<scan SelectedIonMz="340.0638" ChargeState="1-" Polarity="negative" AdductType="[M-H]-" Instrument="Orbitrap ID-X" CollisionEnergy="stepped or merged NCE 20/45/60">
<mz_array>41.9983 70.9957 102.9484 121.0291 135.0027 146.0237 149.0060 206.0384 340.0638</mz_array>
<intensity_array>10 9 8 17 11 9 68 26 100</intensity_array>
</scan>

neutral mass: 341.0722
formula: C18H15NO4S
groups: ester; amide; methoxy; benzene ring; furan; thiophene
smiles: COC(=O)c1ccc(C(=O)NCc2cc(-c3ccoc3)cs2)cc1
